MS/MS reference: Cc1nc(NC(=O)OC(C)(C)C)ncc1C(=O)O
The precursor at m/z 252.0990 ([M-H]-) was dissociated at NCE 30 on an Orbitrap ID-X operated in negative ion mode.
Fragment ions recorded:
m/z 208.108 (74%) [C10H14N3O2-] 134.035 (100%) [C6H4N3O-] 108.056 (9%) [C5H6N3-]
